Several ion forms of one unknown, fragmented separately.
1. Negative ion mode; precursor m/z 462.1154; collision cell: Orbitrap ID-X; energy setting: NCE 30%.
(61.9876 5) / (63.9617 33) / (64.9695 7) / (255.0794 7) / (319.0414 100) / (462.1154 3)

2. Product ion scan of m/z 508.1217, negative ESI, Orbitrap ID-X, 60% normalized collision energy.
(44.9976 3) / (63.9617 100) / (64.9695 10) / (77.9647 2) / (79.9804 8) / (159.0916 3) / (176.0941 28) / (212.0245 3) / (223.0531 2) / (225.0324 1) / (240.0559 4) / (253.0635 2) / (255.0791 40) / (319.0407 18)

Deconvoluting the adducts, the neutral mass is 463.1227 from 462.1154 as [M-H]-, 463.1235 from 508.1217 as [M+HCOO]-.
Question: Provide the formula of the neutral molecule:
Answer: C21H25N3O5S2
Question: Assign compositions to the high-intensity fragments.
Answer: from the [M-H]- precursor, 319.0414 C11H15N2O5S2-
Question: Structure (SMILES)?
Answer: COc1ccc(N2CCCCS2(=O)=O)cc1S(=O)(=O)NCCc1c[nH]c2ccccc12
